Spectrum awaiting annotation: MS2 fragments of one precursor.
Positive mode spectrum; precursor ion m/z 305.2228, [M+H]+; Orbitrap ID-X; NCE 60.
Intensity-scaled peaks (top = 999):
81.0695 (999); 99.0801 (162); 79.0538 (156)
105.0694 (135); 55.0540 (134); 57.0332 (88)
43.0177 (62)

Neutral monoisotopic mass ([M+H]+): 305.2228 - 1.0073 = 304.2155 Da
The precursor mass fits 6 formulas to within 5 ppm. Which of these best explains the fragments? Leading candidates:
C11H28N8S -0.8 ppm, 74%
C18H28N2O2 +1.5 ppm, 100%
C15H29FN2O3 -2.3 ppm, 83%
C16H33O3P -4.0 ppm, 83%
Consensus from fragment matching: C18H28N2O2 (+1.5 ppm error, RDBE 6).
Subformula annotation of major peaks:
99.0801 C6H11O+, loss of C12H18N2O
81.0695 C6H9+, loss of C12H20N2O2
79.0538 C6H7+, loss of C12H22N2O2
57.0332 C3H5O+, loss of C15H24N2O
55.0540 C4H7+, loss of C14H22N2O2
What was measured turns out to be Cc1ccccc1C(C)(C)CNC(=O)NC1CCCOCC1, i.e. C18H28N2O2.
